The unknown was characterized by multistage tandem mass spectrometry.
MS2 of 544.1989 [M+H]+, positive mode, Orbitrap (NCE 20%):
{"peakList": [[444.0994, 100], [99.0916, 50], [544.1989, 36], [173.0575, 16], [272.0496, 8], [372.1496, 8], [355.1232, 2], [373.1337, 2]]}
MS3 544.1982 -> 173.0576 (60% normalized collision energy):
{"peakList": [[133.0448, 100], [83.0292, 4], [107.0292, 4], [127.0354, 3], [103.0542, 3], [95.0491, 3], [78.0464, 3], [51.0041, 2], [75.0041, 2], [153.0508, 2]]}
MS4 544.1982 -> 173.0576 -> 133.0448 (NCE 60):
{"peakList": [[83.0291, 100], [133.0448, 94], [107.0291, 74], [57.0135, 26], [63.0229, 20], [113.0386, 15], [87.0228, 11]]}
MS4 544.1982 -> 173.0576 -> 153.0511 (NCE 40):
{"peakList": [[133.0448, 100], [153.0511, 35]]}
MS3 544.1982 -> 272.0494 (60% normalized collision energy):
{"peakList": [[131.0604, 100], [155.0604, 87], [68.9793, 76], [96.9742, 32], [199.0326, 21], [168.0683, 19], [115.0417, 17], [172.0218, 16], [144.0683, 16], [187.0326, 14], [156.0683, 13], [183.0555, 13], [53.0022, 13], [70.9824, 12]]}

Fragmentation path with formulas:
C27H29F3N5O2S+ -(C18H21N5O2S)-> C9H8F3+ -(F2H2)-> C9H6F+
C27H29F3N5O2S+ -(C18H21N5O2S)-> C9H8F3+ -(FH)-> C9H7F2+
{"formula": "C27H28F3N5O2S", "class": "Benzene and substituted derivatives / Trifluoromethylbenzenes", "smiles": "CC(Oc1cc(-n2cnc3ccc(CN4CCN(C)CC4)cc32)sc1C(N)=O)c1ccccc1C(F)(F)F"}
